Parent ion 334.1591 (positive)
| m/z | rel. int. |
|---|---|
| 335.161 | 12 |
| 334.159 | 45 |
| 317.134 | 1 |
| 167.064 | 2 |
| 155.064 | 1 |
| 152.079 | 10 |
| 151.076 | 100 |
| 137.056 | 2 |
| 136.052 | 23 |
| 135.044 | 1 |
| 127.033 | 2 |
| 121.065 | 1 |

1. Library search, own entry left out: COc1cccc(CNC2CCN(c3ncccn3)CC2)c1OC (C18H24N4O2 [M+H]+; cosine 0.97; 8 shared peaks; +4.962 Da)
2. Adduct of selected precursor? [M+H]+
3. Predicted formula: C17H23N3O2S
4. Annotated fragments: 151.076 C9H11O2+
5. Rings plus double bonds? 8
6. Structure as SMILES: C1CC(NCc2cccc(OC)c2OC)CCN1c1nccs1
7. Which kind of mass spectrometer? Bruker timsTOF Pro 2
8. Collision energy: 20 eV
9. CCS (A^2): 174.2
